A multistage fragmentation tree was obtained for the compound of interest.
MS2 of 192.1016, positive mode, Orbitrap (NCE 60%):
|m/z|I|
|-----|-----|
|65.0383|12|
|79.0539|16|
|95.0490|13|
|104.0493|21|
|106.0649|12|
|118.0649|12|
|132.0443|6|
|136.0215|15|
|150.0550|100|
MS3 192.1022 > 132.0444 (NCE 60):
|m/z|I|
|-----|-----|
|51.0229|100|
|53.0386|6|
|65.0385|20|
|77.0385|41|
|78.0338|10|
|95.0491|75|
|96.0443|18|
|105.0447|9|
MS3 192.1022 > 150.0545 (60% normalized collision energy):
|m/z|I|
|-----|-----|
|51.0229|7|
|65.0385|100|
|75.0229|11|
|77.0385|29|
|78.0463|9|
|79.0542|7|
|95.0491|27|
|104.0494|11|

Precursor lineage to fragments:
C11H14NO2+ -(C3H8O)-> C8H6NO+
C11H14NO2+ -(C3H6)-> C8H8NO2+
Q: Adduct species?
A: [M+H]+
Q: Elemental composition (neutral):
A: C11H13NO2
Q: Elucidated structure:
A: O=C(O)c1cccc(N2CCCC2)c1
